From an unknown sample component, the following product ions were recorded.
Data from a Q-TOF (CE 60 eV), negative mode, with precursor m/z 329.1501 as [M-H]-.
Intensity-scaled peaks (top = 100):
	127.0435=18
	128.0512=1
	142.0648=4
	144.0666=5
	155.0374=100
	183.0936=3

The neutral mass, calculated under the [M-H]- assumption, is 329.1501 + 1.0073 = 330.1574 Da.
Mass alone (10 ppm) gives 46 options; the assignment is C18H22N2O4, error -1.8 ppm, RDBE 9.
Peak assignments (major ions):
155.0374 C10H5NO-, loss of C8H16NO3
144.0666 C6H10NO3-, loss of C12H11NO
142.0648 C10H8N-, loss of C8H13NO4
127.0435 C9H5N-, loss of C9H16NO4
Matched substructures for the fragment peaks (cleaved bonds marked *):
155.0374 *C(=O)Cc1cn(*)c2ccccc12
144.0666 *N1CCOC(CC(=O)O)C1
142.0648 *c1cn(CC)c2ccccc12
Structure: CCn1cc(CC(=O)N2CCOC(CC(=O)O)C2)c2ccccc21 (C18H22N2O4).
